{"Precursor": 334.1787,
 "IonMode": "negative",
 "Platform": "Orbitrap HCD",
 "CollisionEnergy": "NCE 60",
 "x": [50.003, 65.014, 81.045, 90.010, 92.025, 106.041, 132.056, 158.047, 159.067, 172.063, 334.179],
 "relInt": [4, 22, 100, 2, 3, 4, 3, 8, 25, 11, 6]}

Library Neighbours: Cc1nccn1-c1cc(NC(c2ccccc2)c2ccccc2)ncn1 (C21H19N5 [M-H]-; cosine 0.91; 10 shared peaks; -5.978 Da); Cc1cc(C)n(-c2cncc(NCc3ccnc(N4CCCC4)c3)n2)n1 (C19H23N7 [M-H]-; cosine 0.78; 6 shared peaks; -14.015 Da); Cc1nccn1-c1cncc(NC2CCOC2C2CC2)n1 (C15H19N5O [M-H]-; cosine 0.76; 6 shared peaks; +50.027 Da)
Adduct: [M-H]-
Formula: C18H21N7
Fragments: 159.067 C8H7N4-; 81.045 C4H5N2-; 65.014 C3HN2-
Groups: pyridine; pyrrolidine; imidazole; pyrimidine
Smiles: Cc1nccn1-c1cc(NCc2ccnc(N3CCCC3)c2)ncn1
